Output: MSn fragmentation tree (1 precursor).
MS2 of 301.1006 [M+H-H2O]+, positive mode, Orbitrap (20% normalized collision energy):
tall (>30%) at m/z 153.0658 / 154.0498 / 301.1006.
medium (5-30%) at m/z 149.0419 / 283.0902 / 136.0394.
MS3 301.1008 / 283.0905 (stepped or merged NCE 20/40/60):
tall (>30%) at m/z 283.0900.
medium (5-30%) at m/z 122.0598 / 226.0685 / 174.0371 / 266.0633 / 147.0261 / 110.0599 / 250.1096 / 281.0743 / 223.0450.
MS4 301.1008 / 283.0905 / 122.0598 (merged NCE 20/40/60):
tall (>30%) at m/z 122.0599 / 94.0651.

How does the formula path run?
C16H17N2O2S+, minus H2O gives C16H15N2OS+
1. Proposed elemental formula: C16H18N2O3S
2. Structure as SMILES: Cn1cccc(C(=O)NCC2(O)CCCc3sccc32)c1=O
